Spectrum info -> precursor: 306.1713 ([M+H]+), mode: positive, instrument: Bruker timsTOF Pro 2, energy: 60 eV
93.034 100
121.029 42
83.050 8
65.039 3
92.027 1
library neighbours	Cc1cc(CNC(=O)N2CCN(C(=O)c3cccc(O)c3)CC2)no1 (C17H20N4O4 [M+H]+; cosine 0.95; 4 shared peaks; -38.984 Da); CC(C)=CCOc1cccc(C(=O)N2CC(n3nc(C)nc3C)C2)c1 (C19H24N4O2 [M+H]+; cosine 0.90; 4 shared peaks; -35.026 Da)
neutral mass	305.1627
formula	C17H23NO4
smiles	CC(C)=CCOc1cccc(C(=O)NCC2(O)CCOC2)c1
name	N-[(3-hydroxyoxolan-3-yl)methyl]-3-[(3-methylbut-2-en-1-yl)oxy]benzamide
